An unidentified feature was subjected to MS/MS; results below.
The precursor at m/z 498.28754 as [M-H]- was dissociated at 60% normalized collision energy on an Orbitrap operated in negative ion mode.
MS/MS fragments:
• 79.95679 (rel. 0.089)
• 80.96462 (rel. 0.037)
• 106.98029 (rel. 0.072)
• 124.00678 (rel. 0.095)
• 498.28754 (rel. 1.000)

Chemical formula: C26H45NO6S
SMILES: CC(CCC(=O)NCCS(=O)(=O)O)C1CCC2C3C(O)CC4CC(O)CCC4(C)C3CCC12C
